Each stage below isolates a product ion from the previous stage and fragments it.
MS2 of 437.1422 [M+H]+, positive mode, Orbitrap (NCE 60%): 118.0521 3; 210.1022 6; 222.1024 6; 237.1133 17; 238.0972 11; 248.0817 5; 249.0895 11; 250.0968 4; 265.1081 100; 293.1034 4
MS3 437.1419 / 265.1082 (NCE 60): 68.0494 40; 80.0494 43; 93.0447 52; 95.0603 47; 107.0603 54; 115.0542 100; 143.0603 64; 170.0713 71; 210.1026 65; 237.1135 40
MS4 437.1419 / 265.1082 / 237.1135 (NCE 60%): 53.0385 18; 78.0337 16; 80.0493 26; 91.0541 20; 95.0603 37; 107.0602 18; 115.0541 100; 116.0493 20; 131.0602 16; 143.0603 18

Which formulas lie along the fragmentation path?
C23H19F2N4O3+, minus C8H6F2O2 gives C15H13N4O+, minus CO gives C14H13N4+
Give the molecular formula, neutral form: C23H18F2N4O3. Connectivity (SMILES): O=C(COc1ccc(F)c(F)c1)N1CCc2c(nc3cc(-c4ccccc4)[nH]n3c2=O)C1.
